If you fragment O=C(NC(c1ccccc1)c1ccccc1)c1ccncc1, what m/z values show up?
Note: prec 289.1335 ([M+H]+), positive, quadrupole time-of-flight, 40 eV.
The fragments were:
80.050 : 6 <C5H6N+>, 104.050 : 3 <C7H6N+>, 151.055 : 2, 152.062 : 28, 165.071 : 30 <C13H9+>, 166.077 : 15 <C13H10+>, 167.086 : 100 <C13H11+>, 182.097 : 5 <C13H12N+>
